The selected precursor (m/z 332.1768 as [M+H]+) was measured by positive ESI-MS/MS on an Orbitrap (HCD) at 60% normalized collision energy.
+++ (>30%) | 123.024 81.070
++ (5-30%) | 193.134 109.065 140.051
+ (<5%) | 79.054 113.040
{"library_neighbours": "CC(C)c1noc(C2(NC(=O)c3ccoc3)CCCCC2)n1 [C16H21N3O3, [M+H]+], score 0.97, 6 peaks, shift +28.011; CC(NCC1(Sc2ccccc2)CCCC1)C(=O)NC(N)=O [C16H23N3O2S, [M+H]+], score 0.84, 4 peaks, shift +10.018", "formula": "C18H22FN3O2", "precursor_ion": "C18H23FN3O2+", "fragments": "193.134 C11H17N2O+, 140.051 C7H7FNO+, 123.024 C7H4FO+, 109.065 C7H9O+, 81.070 C6H9+, 79.054 C6H7+", "smiles": "CC(C)c1noc(C2(NC(=O)c3ccccc3F)CCCCC2)n1", "name": "2-FLUORO-N-{1-[3-(PROPAN-2-YL)-1,2,4-OXADIAZOL-5-YL]CYCLOHEXYL}BENZAMIDE"}
